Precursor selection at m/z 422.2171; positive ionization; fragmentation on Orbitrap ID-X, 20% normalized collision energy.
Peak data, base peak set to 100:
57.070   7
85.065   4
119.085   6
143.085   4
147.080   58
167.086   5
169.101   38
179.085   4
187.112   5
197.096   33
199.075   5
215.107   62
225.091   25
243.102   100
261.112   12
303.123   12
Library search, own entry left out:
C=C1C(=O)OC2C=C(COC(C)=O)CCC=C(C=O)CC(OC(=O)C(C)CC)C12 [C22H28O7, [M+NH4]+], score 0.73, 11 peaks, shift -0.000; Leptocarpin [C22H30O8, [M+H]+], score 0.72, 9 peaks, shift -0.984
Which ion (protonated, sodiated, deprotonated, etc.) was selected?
[M+NH4]+
Which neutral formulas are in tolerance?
C22H28O7 (-0.6 ppm), C16H34Cl2N2O5 (-3.0 ppm), C12H30Cl2N8O3 (+3.7 ppm); 58 CHNOPSFCl formulas within 5 ppm
Predicted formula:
C22H28O7
Main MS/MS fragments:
303.123 C17H19O5+, 243.102 C15H15O3+, 225.091 C15H13O2+, 215.107 C14H15O2+, 197.096 C14H13O+
Loss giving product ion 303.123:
C5H13NO2
